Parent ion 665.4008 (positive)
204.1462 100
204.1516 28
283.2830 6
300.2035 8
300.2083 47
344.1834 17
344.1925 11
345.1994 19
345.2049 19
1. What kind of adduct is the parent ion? [2M+Na]+
2. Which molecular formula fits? C17H27N3O3
3. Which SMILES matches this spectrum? CC(C)Cn1ncc(NC(=O)C2(C(=O)O)CCCC2)c1C(C)C
4. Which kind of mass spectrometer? Bruker timsTOF Pro 2
5. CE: 60 eV
6. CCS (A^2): 262.7
